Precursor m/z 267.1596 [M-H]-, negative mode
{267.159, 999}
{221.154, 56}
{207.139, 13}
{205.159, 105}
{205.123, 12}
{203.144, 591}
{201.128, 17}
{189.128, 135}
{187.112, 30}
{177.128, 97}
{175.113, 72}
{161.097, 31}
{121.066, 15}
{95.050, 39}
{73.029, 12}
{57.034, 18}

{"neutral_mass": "268.1675", "candidate_formulas": "C15H24O4 (-2.2 ppm), C16H25FS (+2.9 ppm), C8H21FN6O3 (+3.6 ppm), C8H24N6O2S (-4.7 ppm); 7 CHNOPSFCl formulas within 5 ppm", "formula": "C15H24O4", "np_class": "Terpenoids > Sesquiterpenoids > Eudesmane sesquiterpenoids", "groups": "carboxylic acid, alcohol", "smiles": "C=C(C(=O)O)C1CCC2(C)CCC(O)C(C)(O)C2C1", "name": "3alpha-hydroxyilicic acid", "main_genus": "Dittrichia", "instrument": "Orbitrap ID-X, MSn scans merged into one pseudo-MS2", "collision_energy": "stepped or merged NCE 20/40/45/60"}
